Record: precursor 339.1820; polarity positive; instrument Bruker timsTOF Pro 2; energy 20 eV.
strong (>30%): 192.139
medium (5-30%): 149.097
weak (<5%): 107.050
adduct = [M+H]+
formula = C19H22N4O2
smiles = CC(C)Oc1cccc(CN(C)Cc2nc(-c3ccccn3)no2)c1
